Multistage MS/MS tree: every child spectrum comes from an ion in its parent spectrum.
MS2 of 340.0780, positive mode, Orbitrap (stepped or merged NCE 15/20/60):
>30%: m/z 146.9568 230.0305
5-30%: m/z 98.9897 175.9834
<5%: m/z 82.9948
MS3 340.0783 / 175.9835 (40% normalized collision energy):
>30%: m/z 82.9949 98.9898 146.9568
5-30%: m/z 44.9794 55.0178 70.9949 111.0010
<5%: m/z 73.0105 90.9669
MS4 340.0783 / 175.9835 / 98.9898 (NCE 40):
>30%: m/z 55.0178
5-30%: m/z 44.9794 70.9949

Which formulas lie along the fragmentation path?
C14H18N3O3S2+, minus C9H12N2O gives C5H6NO2S2+
ADDUCT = [M+H]+
FORMULA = C14H17N3O3S2
SMILES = Cc1ccc(OC2CCCN(S(=O)(=O)c3cccs3)C2)nn1
